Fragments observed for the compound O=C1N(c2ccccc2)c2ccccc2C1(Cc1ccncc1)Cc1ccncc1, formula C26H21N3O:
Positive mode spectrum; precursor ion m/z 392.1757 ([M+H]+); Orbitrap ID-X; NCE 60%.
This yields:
strong (>30%): 93.057 271.122
medium (5-30%): 79.041 222.091 299.118
weak (<5%): 92.049 180.080 195.091 207.022 272.130 300.125
